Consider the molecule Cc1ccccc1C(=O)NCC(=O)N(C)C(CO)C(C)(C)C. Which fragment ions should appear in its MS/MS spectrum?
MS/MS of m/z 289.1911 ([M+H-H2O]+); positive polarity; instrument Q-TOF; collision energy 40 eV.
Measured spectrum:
0-5%:
99.105 [C6H13N+],114.129 [C7H16N+],170.143 [C9H18N2O+]
5-30%:
83.086 [C6H11+],91.054 [C7H7+],142.123 [C8H16NO+],289.191 [C17H25N2O2+]
30-100%:
119.049 [C8H7O+]
CCS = 177.9
